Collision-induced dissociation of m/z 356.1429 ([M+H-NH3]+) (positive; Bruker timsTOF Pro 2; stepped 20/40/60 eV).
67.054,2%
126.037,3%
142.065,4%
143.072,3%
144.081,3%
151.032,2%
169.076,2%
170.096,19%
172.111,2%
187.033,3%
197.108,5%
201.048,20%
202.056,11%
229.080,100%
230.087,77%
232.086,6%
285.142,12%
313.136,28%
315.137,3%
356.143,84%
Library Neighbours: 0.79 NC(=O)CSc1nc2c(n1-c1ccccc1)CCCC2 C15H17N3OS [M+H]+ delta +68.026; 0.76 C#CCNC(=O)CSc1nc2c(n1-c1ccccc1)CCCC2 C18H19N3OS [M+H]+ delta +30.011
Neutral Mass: 372.1620
Formula: C19H24N4O2S
Fragments: 313.136 C18H21N2OS+; 285.142 C17H21N2S+; 230.087 C13H14N2S+; 229.080 C13H13N2S+; 202.056 C11H10N2S+; 201.048 C11H9N2S+; 197.108 C13H13N2+; 187.033 C10H7N2S+
Smiles: CC(C)C(Sc1nc2c(n1-c1ccccc1)CCCC2)C(=O)NC(N)=O
